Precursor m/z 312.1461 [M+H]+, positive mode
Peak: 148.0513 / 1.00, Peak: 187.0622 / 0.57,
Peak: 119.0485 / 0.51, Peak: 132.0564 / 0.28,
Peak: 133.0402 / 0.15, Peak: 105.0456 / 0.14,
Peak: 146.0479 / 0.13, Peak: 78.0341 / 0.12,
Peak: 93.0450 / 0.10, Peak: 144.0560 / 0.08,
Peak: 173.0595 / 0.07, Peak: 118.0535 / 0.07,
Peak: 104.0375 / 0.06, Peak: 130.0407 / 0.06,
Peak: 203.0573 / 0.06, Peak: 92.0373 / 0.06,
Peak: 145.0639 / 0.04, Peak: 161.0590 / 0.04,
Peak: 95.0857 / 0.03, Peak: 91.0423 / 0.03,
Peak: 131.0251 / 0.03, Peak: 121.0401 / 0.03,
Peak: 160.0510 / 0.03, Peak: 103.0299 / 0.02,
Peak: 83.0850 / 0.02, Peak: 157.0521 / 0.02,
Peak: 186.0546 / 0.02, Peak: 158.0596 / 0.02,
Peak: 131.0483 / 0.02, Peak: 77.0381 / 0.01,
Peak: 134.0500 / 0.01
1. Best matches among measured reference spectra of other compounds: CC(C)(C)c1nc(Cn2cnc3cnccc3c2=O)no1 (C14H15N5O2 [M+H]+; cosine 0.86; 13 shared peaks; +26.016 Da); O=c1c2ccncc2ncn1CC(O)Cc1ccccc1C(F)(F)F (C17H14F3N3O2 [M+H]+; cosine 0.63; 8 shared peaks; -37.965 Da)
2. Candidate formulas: C16H17N5O2 (+1.9 ppm), C16H25NOS2 (+3.4 ppm), C13H21ClF3N3 (+3.9 ppm), C10H22ClN5O4 (+9.0 ppm); 29 CHNOPSFCl formulas within 10 ppm
3. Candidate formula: C16H17N5O2
4. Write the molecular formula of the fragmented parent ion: C16H18N5O2+
5. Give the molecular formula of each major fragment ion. 148.0513 C7H6N3O+, 144.0560 C8H6N3+, 132.0564 C7H6N3+, 130.0407 C7H4N3+, 118.0535 C7H6N2+, 105.0456 C6H5N2+, 104.0375 C6H4N2+, 93.0450 C5H5N2+
6. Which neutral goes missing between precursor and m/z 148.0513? C9H12N2O
7. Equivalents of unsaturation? 11
8. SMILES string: O=c1c2ccncc2ncn1Cc1noc(C2CCCCC2)n1
9. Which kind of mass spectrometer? Bruker timsTOF Pro 2
10. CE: 60 eV
11. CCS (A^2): 184.3
